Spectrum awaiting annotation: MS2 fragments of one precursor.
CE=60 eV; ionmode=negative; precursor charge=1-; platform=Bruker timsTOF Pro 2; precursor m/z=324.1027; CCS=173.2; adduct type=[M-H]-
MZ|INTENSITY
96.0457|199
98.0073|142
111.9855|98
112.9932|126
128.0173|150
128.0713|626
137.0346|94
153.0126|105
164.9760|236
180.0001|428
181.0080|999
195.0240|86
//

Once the [M-H]- adduct is accounted for, M = 324.1027 + 1.0073 = 325.1100 Da.
Formula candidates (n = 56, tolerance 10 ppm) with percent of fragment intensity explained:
C14H19N3O4S +1.1 ppm, 100%
C11H20FN3O5S -2.4 ppm, 93%
C9H14F3N7O3 -3.2 ppm, 88%
C11H17F2N3O6 +4.4 ppm, 86%
C13H24ClNO4S -4.6 ppm, 90%
C14H19N3O4S explains the most fragment signal, so it is taken as the formula (+1.1 ppm, 7 rings plus double bonds).
Product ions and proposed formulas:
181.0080 C7H5N2O2S-, loss of C7H13NO2
180.0001 C7H4N2O2S-, loss of C7H14NO2
153.0126 C6H5N2OS-, loss of C8H13NO3
128.0713 C6H10NO2-, loss of C8H8N2O2S
128.0173 C5H6NOS-, loss of C9H12N2O3
98.0073 C4H4NS-, loss of C10H14N2O4
96.0457 C5H6NO-, loss of C9H12N2O3S
Which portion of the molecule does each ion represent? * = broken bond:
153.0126 *N(C)C(=O)c1csnc1C
128.0713 *N1CCC(C(=O)O)CC1
128.0173 *C(=O)c1csnc1C
98.0073 *c1csnc1C
We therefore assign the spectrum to C1(C(=O)O)CCN(C(=O)CN(C)C(=O)c2csnc2C)CC1, a compound of formula C14H19N3O4S.
